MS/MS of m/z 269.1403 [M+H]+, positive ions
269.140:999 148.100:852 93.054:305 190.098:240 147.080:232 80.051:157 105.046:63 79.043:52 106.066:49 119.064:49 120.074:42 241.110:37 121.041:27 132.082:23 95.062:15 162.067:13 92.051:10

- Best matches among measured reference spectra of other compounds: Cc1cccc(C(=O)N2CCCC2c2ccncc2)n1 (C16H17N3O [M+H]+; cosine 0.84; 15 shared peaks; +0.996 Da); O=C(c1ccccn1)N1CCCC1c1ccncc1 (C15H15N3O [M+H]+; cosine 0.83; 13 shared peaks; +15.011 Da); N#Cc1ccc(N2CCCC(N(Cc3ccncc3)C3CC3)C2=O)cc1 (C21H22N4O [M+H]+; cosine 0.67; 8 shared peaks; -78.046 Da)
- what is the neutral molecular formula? C15H16N4O
- Can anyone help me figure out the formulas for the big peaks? 190.098 C10H12N3O+, 148.100 C9H12N2+, 80.051 C5H6N+
- Write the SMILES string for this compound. c1cc(C2CCCN2C(=O)c2cnc(C)cn2)ccn1
- Compound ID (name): 2-methyl-5-[2-(pyridin-4-yl)pyrrolidine-1-carbonyl]pyrazine
- Which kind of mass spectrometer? Bruker timsTOF Pro 2
- CE: stepped 20/40/60 eV
- Collision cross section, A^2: 168.1
